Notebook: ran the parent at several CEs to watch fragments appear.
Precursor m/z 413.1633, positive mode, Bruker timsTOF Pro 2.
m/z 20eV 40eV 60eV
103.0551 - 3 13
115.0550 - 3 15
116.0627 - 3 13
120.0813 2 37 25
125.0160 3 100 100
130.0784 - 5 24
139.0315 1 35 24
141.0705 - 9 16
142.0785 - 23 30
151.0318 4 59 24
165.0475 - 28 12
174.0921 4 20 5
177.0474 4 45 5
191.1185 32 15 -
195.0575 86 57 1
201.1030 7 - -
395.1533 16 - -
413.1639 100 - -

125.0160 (C7H6Cl+) becomes the base peak at high energy, while 413.1639 (C23H26ClN2O3+) holds that role at low energy.
adduct: [M+H]+
fragments: 395.1533 C23H24ClN2O2+; 195.0575 C11H12ClO+; 191.1185 C11H15N2O+; 177.0474 C11H10Cl+; 174.0921 C11H12NO+; 165.0475 C10H10Cl+; 151.0318 C9H8Cl+; 142.0785 C11H10+
formula: C23H25ClN2O3
smiles: Cc1ccc(N2CCC(NC(=O)C3(c4ccccc4Cl)CCOCC3)C2=O)cc1
